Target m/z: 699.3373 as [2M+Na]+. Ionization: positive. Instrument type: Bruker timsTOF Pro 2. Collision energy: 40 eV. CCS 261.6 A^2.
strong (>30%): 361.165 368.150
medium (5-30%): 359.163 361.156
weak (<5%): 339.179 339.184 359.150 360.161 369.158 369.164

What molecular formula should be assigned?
C19H22N4O2
Annotate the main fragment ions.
361.165 C19H22N4NaO2+
Sum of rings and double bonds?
11
